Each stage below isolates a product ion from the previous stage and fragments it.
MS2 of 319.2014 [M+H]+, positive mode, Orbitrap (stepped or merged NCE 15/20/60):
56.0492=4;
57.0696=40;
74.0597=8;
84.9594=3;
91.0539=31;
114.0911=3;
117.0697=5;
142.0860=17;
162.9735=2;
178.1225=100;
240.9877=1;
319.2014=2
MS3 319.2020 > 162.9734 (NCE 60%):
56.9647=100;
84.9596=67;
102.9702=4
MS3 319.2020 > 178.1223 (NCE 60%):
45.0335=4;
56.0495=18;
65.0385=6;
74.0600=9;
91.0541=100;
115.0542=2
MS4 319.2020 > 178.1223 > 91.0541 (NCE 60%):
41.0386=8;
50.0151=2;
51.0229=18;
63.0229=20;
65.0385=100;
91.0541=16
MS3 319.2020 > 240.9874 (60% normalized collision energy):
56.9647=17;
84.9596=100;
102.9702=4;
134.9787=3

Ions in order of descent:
C18H27N2O3+ -(C7H11NO2)-> C11H16NO+ -(C4H9NO)-> C7H7+
Empirical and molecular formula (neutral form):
C18H26N2O3
SMILES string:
CC(C)(C)C(=O)NCC(=O)N1CCOC(Cc2ccccc2)C1
